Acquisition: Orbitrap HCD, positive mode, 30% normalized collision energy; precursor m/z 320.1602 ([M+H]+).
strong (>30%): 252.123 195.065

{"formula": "C16H21N3O4", "precursor_ion": "C16H22N3O4+", "fragments": "252.123 C13H18NO4+; 195.065 C10H11O4+", "smiles": "COc1cc(C(=O)NCCCn2ccnc2)cc(OC)c1OC"}
